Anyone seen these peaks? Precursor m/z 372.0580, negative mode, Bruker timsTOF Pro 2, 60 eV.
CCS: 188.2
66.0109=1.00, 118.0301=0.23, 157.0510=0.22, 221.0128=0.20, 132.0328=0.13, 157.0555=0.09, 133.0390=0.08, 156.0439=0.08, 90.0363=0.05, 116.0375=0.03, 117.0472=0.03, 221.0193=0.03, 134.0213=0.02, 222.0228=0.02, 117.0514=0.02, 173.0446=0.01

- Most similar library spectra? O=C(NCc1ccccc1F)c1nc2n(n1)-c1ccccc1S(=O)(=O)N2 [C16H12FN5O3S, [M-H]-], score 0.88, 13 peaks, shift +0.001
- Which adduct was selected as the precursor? [M-H]-
- Formula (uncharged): C16H12FN5O3S
- Fragment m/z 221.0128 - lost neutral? C8H6FNO
- What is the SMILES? c1cccc2c1S(=O)(=O)Nc1nc(C(=O)NCc3ccc(F)cc3)nn1-2
